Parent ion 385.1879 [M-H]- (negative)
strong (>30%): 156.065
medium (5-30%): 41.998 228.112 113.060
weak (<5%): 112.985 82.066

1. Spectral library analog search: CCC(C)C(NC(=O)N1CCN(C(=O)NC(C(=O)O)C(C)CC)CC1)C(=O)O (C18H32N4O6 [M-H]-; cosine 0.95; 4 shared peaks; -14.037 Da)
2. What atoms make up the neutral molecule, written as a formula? C20H26N4O4
3. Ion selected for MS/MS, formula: C20H25N4O4-
4. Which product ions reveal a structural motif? 41.998 = cyanate
5. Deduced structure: C1CN(C(=O)NC(C(=O)O)C(C)CC)CCN1C(=O)c1cc2ccccc2[nH]1
6. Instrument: Orbitrap ID-X
7. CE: 30% (normalized)
